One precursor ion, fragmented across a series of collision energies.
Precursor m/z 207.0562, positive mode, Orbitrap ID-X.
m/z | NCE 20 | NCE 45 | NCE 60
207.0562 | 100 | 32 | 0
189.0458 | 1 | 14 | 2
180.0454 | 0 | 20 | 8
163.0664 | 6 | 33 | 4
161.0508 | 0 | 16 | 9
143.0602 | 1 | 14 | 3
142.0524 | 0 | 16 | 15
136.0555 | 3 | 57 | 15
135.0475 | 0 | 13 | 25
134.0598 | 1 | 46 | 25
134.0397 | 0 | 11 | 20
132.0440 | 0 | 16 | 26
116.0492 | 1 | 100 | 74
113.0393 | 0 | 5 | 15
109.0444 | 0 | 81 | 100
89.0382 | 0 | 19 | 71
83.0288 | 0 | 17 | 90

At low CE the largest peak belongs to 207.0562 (C10H8FN2O2+); by high CE, 109.0444 (C7H6F+) is largest.
{"adduct": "[M+H]+", "fragments": "189.0458 C10H6FN2O+; 163.0664 C9H8FN2+; 161.0508 C9H6FN2+; 143.0602 C9H7N2+; 142.0524 C9H6N2+; 113.0393 C6H6FO+; 109.0444 C7H6F+", "formula": "C10H7FN2O2", "smiles": "O=C(O)c1ccc(-n2cccn2)c(F)c1"}
